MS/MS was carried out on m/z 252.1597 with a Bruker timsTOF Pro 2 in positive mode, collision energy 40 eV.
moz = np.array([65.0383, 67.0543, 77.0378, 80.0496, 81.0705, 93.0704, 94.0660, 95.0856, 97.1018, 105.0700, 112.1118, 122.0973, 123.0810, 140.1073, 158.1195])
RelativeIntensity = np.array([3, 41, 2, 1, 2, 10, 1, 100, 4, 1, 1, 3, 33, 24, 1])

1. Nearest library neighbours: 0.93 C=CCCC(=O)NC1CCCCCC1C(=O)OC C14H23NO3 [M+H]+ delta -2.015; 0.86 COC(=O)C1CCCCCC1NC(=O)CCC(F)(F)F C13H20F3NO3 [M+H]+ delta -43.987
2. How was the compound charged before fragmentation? [M+H]+
3. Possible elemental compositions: C14H21NO3 (+1.1 ppm), C7H21N7OS (-1.6 ppm), C9H22ClN5O (+4.5 ppm); 8 CHNOPSFCl formulas within 10 ppm
4. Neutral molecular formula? C14H21NO3
5. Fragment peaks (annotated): 140.1073 C8H14NO+, 123.0810 C8H11O+, 95.0856 C7H11+, 93.0704 C7H9+, 67.0543 C5H7+
6. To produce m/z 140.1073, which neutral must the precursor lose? C6H8O2
7. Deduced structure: O=C(NC1CCCCCC1C(=O)O)C1CC=CC1
